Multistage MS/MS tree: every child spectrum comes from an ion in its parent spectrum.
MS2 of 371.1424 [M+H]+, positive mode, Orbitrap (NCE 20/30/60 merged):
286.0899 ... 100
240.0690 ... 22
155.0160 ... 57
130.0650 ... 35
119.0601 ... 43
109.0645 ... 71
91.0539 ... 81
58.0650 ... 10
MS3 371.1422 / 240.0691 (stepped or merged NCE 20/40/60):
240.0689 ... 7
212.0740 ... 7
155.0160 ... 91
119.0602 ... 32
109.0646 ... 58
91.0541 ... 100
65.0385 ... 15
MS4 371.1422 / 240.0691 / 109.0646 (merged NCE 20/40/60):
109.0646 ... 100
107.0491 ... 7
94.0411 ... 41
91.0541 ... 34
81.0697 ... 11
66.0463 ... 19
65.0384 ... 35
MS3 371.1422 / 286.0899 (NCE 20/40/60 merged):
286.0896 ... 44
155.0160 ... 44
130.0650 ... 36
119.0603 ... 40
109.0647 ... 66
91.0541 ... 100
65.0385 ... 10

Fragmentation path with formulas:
C20H23N2O3S+, minus C9H9N gives C11H14NO3S+
C20H23N2O3S+, minus C4H7NO gives C16H16NO2S+
formula: C20H22N2O3S
smiles: C1c2ccccc2CC(C(=O)N2CCC2)N1S(=O)(=O)c1ccc(C)cc1
